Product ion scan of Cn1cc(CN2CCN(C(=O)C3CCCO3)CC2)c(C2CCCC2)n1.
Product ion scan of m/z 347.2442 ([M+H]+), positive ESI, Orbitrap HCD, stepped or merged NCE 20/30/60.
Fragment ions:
248.1650  2;
163.1229  100 [C10H15N2+];
109.0758  33 [C6H9N2+];
97.0758  21 [C5H9N2+];
83.0488  9 [C5H7O+];
67.0539  25 [C5H7+]
